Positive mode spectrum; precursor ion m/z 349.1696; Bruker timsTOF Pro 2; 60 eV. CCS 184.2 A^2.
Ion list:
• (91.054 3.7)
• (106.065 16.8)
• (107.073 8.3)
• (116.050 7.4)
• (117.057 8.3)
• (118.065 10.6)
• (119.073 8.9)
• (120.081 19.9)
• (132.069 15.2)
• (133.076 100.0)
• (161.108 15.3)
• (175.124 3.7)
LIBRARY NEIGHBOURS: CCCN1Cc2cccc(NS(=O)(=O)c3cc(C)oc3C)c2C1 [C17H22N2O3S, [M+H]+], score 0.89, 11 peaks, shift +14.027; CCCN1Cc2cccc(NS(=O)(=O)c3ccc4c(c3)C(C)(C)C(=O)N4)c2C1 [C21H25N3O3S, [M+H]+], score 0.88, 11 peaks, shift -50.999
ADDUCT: [M+H]+
FORMULA: C17H24N4O2S
RDBE: 8
GROUPS: tertiary amine; aniline nitrogen; sulfonamide; benzene ring; imidazole
SMILES: O=S(=O)(Nc1cccc2c1CN(C(C)C)C2)c1cn(C(C)C)cn1
